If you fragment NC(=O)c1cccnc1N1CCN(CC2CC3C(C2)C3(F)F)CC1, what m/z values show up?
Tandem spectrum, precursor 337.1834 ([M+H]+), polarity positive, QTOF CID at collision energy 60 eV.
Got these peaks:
147.056 (100);
119.061 (42);
109.045 (37);
161.071 (34);
92.049 (26);
91.054 (24);
78.034 (20);
111.061 (17);
145.076 (15);
133.076 (13);
172.090 (12);
70.065 (12);
131.061 (10);
106.029 (9);
118.053 (9);
97.076 (8);
146.071 (7);
95.030 (7);
134.048 (6);
81.070 (6)
Collision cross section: 178.1
